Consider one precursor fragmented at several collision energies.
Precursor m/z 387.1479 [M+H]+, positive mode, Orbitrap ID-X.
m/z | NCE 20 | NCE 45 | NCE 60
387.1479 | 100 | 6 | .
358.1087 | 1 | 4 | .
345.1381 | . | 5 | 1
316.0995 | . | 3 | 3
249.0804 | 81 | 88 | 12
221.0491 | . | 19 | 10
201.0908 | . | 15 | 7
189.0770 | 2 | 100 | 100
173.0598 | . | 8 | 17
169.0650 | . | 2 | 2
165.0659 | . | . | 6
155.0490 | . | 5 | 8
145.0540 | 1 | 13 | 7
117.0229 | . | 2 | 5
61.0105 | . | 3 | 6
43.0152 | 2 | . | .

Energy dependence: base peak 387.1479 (C19H23N4O3S+) at low CE -> 189.0770 (C9H9N4O+) at high CE.
What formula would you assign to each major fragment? 249.0804 C11H13N4OS+; 221.0491 C9H9N4OS+; 201.0908 C13H13O2+; 189.0770 C9H9N4O+; 173.0598 C11H9O2+; 145.0540 C4H9N4S+
Q: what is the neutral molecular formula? C19H22N4O3S
Structure, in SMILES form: CCOc1cc(C2C3=C(CCCC3=O)Nc3nc(SCC)nn32)ccc1O
